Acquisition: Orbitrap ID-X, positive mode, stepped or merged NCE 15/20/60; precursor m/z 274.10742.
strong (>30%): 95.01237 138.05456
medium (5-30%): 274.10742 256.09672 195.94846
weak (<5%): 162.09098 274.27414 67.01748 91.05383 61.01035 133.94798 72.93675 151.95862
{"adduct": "[M+H]+", "neutral_mass": "273.1001", "precursor_ion": "C15H16NO4+", "neutral_losses": "H2O (water) to 256.09672", "formula": "C15H15NO4", "rdbe": "9", "smiles": "c1(C(=O)N2CCOc3ccccc3C2CO)ccoc1"}
